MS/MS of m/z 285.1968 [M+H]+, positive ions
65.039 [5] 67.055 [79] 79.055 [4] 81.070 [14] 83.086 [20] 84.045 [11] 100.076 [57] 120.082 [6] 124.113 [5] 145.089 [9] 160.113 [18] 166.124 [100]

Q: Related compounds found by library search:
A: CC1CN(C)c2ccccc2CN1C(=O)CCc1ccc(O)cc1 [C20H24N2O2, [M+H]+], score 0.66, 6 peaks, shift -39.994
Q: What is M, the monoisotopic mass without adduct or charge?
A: 284.1889
Q: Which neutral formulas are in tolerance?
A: C15H25FN2O2 (-1.7 ppm), C18H24N2O (+2.3 ppm), C17H29ClO (-4.1 ppm), C13H24F4N2 (+6.9 ppm); 11 CHNOPSFCl formulas within 10 ppm
Q: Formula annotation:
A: C18H24N2O
Q: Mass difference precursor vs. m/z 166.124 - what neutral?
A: C8H9N
Q: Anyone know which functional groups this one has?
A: amide; aniline nitrogen; benzene ring
Q: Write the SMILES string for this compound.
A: CC(CNC(=O)CC1C=CCC1)N1CCc2ccccc21
Q: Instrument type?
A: Bruker timsTOF Pro 2
Q: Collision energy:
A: 40 eV
Q: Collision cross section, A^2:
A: 170.2
